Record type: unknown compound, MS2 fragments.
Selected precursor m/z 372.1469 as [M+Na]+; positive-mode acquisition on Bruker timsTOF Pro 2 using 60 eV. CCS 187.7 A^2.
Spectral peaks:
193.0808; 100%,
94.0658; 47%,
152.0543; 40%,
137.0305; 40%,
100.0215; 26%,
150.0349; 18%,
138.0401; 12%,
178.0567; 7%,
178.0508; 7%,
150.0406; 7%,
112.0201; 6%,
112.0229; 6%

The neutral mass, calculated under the [M+Na]+ assumption, is 372.1469 - 22.9892 = 349.1577 Da.
53 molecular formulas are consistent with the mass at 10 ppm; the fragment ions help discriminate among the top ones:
C16H23N5O2S +1.2 ppm, 100%
C14H28N3O3PS -3.5 ppm, 100%
C15H28ClN3O2S -4.0 ppm, 100%
C18H21F2N3O2 -7.2 ppm, 100%
Both C16H23N5O2S and C18H21F2N3O2 account for the product ions equally. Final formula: C16H23N5O2S (+1.2 ppm, RDBE 8).
Diagnostic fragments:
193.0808 C10H13N2S+, loss of C6H10N3NaO2
150.0349 C6H9NNaS+, loss of C10H14N4O2
100.0215 C4H6NS+, loss of C12H17N4NaO2
94.0658 C6H8N+, loss of C10H15N4NaO2S
Note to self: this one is o1nc(CC)nc1C(C)N1CCC(NC(C)=O)(c2nc(C)cs2)C1, C16H23N5O2S.
